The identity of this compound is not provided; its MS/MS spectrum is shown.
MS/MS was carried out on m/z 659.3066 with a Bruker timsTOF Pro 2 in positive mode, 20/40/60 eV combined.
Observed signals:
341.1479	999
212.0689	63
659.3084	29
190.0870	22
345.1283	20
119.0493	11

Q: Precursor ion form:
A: [2M+Na]+
Q: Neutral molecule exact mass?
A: 318.1580
Q: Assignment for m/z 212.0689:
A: C11H11NNaO2+
Q: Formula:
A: C17H22N2O4
Q: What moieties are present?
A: carboxylic acid, amide, benzene ring, piperidine
Q: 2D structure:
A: Cc1ccc(C(=O)N(C)CC(=O)N2CCCC(C(=O)O)C2)cc1
